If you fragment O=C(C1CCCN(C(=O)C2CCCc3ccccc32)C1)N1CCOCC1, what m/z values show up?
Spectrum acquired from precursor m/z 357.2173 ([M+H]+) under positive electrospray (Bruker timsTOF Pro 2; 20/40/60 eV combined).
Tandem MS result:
mz,intensity,formula
84.081,24,C5H10N+
88.076,9,C4H10NO+
91.055,22,C7H7+
100.076,3,C5H10NO+
112.076,22,C6H10NO+
116.062,5,C9H8+
129.070,5,C10H9+
131.086,100,C10H11+
170.118,7,C9H16NO2+
199.145,92,C10H19N2O2+
270.149,10,C17H20NO2+
339.208,4,C21H27N2O2+
357.218,95,C21H29N2O3+
